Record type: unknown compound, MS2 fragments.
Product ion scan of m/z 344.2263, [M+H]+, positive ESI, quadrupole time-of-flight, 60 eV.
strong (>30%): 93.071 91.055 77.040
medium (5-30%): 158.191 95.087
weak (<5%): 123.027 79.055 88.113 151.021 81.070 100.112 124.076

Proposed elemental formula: C18H33NO3S. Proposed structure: CC(C)(C)CN(CC(C)(C)C)C(=O)C1CC12CCS(=O)(=O)CC2.
